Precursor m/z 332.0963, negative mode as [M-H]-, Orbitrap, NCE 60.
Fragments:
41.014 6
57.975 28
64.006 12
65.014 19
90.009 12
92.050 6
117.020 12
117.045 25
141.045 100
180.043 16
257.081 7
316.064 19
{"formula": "C18H15N5S", "smiles": "CSc1nc(Nc2ccccc2)c2cnn(-c3ccccc3)c2n1"}
